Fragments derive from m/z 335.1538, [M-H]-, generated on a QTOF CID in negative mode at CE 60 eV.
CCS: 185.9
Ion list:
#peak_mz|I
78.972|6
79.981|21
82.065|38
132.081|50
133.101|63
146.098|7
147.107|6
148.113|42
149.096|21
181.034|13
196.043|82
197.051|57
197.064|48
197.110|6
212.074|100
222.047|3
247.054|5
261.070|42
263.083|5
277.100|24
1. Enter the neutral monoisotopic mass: 336.1620
2. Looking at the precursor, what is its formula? C16H23N4O2S-
3. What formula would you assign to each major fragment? 212.074 C10H14NO2S-; 197.064 C10H13O2S-; 196.043 C9H10NO2S-; 133.101 C10H13-; 79.981 H2NO2S-
4. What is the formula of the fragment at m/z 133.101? C10H13-
5. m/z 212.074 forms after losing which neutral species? C6H9N3
6. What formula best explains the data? C16H24N4O2S
7. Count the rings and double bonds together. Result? 7
8. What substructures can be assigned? sulfonamide; benzene ring
9. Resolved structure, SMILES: CCn1nnc(C)c1CNS(=O)(=O)c1ccc(C(C)(C)C)cc1
10. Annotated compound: 4-tert-butyl-N-[(1-ethyl-4-methyl-1H-1,2,3-triazol-5-yl)methyl]benzene-1-sulfonamide
